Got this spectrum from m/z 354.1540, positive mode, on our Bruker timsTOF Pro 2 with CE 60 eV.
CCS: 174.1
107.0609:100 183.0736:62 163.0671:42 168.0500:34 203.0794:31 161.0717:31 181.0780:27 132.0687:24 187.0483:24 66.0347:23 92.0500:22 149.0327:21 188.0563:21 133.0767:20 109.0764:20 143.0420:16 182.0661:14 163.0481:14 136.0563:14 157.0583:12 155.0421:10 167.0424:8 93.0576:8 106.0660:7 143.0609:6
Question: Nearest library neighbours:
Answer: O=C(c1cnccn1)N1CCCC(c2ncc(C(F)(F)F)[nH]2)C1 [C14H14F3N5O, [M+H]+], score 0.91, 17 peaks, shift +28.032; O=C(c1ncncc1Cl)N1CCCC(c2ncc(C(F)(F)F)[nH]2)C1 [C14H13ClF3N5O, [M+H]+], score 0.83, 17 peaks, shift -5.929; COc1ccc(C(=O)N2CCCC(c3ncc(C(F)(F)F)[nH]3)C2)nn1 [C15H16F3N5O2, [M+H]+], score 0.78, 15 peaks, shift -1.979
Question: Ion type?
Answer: [M+H]+
Question: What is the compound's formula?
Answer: C16H18F3N5O
Question: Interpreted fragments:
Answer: 203.0794 C9H10F3N2+; 187.0483 C8H6F3N2+; 163.0671 C9H8FN2+; 161.0717 C9H9N2O+; 107.0609 C6H7N2+
Question: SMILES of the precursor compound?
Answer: Cc1cc(C(=O)N2CCCC(c3ncc(C(F)(F)F)[nH]3)C2)nc(C)n1
